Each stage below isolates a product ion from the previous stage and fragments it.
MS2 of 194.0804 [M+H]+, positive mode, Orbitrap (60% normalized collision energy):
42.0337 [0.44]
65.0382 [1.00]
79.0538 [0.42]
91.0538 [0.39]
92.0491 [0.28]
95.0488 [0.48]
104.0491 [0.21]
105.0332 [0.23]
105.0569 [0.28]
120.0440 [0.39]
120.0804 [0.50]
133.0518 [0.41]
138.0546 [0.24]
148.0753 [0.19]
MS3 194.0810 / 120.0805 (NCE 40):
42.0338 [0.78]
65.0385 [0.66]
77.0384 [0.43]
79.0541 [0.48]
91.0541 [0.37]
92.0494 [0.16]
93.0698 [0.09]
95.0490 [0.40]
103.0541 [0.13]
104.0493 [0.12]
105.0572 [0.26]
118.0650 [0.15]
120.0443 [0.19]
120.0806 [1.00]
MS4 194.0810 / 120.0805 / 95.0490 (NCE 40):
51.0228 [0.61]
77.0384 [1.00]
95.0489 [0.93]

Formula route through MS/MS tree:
C10H12NO3+, minus C2H2O3 gives C8H10N+
formula: C10H11NO3
smiles: CN1CCOc2c(C(=O)O)cccc21
